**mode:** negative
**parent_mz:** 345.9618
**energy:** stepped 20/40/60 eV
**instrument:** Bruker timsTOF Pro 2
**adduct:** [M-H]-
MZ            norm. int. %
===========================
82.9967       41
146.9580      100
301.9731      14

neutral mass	346.9689
neutral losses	CO2 (carbon dioxide) to 301.9731
formula	C12H10ClNO5S2
smiles	Cc1cc(Cl)cc(NS(=O)(=O)c2csc(C(=O)O)c2)c1O
